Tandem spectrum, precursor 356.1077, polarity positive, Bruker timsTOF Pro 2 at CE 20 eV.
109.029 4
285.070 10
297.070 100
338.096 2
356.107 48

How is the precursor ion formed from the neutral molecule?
[M+H]+
Exact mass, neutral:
355.0991
Give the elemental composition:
C18H17N3O3S
Structure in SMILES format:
CC(=O)NCc1ccc(-c2csc(NC(=O)c3occc3C)n2)cc1
